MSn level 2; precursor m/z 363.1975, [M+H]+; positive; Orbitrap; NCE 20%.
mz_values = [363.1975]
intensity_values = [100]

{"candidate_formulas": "C22H23FN4 (-1.2 ppm), C18H32Cl2N2O (+2.9 ppm), C16H28ClFN4O2 (+4.8 ppm); 25 CHNOPSFCl formulas within 5 ppm", "formula": "C22H23FN4"}
